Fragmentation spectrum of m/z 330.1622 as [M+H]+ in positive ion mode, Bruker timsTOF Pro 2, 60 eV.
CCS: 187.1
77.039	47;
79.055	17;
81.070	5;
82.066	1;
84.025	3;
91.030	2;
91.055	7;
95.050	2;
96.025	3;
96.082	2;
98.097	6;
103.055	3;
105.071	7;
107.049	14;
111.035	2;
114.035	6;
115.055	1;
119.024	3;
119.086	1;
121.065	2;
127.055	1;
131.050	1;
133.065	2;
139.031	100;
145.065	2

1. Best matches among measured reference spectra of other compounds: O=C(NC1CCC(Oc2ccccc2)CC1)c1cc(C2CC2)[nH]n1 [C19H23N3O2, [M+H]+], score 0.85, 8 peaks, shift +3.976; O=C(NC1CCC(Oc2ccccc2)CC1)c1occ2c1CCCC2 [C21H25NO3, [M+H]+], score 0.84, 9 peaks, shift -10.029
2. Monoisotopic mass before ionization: 329.1540
3. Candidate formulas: C18H20FN3O2 (+2.9 ppm), C8H18F3N9O2 (+4.2 ppm), C11H17F2N9O (+7.6 ppm), C16H28NO2PS (-8.9 ppm), C23H20FN (-9.3 ppm); 41 CHNOPSFCl formulas within 10 ppm
4. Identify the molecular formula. C18H20FN3O2
5. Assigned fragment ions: 139.031 C6H4FN2O+, 119.024 C6H3N2O+, 107.049 C7H7O+, 98.097 C6H12N+, 96.025 C5H3FN+, 91.055 C7H7+, 81.070 C6H9+
6. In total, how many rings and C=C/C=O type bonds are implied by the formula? 10
7. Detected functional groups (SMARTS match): urea; benzene ring; pyridine; piperidine; aryl fluoride
8. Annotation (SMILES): c1cccc(OCC2CCN(C(=O)Nc3ccncc3F)CC2)c1
